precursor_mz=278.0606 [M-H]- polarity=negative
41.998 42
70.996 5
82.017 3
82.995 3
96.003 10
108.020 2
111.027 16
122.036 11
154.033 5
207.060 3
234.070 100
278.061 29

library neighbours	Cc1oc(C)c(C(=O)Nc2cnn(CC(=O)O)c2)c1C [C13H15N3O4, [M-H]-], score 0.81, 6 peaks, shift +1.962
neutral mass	279.0678
formula	C12H13N3O3S
fragments	234.070 C11H12N3OS-, 154.033 C7H8NOS-, 122.036 C5H4N3O-, 111.027 C6H7S-, 96.003 C5H4S-, 41.998 CNO-
rdbe	8
smiles	Cc1cc(C(=O)Nc2cnn(CC(=O)O)c2)sc1C
instrument	Orbitrap ID-X
collision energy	stepped or merged NCE 20/30/60
